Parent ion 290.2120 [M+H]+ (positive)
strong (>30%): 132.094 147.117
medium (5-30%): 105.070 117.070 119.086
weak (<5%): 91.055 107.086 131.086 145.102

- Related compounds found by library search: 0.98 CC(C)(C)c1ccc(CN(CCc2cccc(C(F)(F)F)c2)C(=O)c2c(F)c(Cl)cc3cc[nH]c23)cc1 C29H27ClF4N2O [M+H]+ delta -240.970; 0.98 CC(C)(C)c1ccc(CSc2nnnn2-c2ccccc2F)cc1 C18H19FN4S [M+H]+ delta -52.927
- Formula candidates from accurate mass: C11H27N7S (-0.5 ppm), C18H27NO2 (+1.9 ppm), C15H28FNO3 (-2.1 ppm), C15H31NO2S (-9.8 ppm); 6 CHNOPSFCl formulas within 10 ppm
- What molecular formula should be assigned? C18H27NO2
- Interpreted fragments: 147.117 C11H15+; 132.094 C10H12+; 119.086 C9H11+
- Informative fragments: 91.055 = benzyl/tropylium
- Assigned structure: c1(CNC(=O)CC2(OC)CCC2)ccc(C(C)(C)C)cc1
- Structure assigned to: N-[(4-tert-butylphenyl)methyl]-2-(1-methoxycyclobutyl)acetamide
- Which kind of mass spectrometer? Bruker timsTOF Pro 2
- Energy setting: 40 eV
- CCS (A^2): 181.7
